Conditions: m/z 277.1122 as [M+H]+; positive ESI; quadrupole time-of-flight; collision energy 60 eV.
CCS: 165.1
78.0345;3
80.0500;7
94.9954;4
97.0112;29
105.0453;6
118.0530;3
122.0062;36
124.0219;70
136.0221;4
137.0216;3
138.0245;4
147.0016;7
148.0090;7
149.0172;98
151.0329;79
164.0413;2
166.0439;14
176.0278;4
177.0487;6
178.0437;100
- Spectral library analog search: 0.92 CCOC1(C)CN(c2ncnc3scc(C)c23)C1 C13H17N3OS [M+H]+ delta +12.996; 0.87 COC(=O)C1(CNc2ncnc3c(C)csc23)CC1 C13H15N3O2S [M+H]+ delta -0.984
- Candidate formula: C13H16N4OS
- Precursor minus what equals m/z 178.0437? C5H9NO
- Which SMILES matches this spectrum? CCNC(=O)C1CN(c2ncnc3c(C)csc23)C1
- Which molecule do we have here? N-ethyl-1-{7-methylthieno[3,2-d]pyrimidin-4-yl}azetidine-3-carboxamide
